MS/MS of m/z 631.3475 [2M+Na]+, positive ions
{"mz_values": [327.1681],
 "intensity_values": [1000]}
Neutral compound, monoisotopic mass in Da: 304.1787
Which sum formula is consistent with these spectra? C17H24N2O3
Determine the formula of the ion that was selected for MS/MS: C34H48N4NaO6+
Annotate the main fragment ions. 327.1681 C17H24N2NaO3+
Which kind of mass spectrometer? Bruker timsTOF Pro 2
Collision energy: 40 eV
Collision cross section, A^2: 256.8
